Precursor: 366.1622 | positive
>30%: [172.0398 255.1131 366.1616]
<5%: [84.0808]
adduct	[M+H]+
candidate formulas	C21H20FN3O2 (+2.7 ppm), C13H19N9O4 (-2.9 ppm), C13H27ClF3N3OS (+9.3 ppm); 70 CHNOPSFCl formulas within 10 ppm
formula	C21H20FN3O2
smiles	O=C(c1ccc(-c2cnco2)cc1)N1CCC(Nc2ccc(F)cc2)CC1
instrument	Bruker timsTOF Pro 2
collision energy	20 eV
ccs	191.6
